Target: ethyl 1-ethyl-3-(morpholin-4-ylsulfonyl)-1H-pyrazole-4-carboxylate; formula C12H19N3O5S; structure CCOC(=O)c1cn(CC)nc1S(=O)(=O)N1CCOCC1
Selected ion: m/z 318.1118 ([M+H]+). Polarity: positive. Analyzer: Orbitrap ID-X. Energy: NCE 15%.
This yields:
High: 155.0274,272.0706
Mid: 85.0522,100.0393,171.0226,173.0382,189.0331,318.1120
Low: 84.0443,208.1085,290.0811
